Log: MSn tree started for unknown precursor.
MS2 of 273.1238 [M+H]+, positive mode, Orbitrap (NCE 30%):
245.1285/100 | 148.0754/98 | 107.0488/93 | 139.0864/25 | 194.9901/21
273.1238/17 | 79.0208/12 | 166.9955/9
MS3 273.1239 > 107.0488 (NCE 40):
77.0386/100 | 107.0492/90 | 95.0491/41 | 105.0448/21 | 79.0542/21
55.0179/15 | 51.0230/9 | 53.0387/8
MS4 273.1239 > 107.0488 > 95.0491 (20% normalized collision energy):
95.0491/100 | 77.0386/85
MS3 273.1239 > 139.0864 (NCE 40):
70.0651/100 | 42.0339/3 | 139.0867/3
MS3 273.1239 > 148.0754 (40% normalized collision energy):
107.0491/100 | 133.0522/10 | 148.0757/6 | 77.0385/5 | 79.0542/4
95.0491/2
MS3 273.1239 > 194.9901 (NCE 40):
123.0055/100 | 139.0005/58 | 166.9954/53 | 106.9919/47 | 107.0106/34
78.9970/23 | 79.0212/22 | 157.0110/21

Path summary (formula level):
C15H17N2O3+ -(C8H10N2O2)-> C7H7O+ -(C)-> C6H7O+
C15H17N2O3+ -(C8H6O2)-> C7H11N2O+
C15H17N2O3+ -(C6H7NO2)-> C9H10NO+
1. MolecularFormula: C15H16N2O3
2. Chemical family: Organic acids and derivatives > Carboxylic acids and derivatives > Amino acids, peptides, and analogues
3. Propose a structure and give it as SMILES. CN1C(=O)C2CCCN2C(=O)C1=Cc1ccc(O)cc1
